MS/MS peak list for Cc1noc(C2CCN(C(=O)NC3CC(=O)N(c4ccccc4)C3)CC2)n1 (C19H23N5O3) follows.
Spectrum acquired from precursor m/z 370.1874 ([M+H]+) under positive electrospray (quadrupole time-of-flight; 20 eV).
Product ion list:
DOMINANT (above 30% of base peak):
160.076,194.093,370.188
INTERMEDIATE (5-30%):
211.120
MINOR (below 5%):
168.113,203.082
CCS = 184.6
